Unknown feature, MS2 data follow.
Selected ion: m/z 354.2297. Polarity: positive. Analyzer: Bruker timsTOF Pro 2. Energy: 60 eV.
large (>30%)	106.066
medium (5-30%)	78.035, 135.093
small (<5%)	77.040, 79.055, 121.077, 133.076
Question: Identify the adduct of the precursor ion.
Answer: [M+H]+
Question: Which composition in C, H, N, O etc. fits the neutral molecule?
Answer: C20H27N5O
Question: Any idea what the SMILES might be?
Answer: CC(NCC1CCC(=O)N(C2CC2)C1c1cnn(C)c1)c1ccccn1
